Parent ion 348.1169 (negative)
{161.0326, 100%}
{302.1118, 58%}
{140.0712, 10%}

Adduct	[M+HCOO]-
Formula	C13H16F3N3O2
Precursor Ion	C14H17F3N3O4-
Smiles	O=C(Nc1ccc(C(F)(F)F)nc1)NC1(CO)CCCC1
Instrument	Orbitrap ID-X
Collision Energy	20% (normalized)
